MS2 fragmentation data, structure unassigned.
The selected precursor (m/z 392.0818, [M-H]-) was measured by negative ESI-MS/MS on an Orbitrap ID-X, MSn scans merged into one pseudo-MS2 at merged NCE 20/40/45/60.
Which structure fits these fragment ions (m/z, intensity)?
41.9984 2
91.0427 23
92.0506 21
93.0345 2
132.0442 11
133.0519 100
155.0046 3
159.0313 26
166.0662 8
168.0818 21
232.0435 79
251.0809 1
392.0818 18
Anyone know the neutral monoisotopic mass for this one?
393.0896
What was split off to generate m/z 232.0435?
C7H4N4O
Elemental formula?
C19H15N5O3S
Functional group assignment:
amide, aniline nitrogen, sulfonamide, benzene ring, pyridine, imidazole
Annotation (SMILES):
O=C(Nc1nc2ccncc2[nH]1)c1ccc(NS(=O)(=O)c2ccccc2)cc1
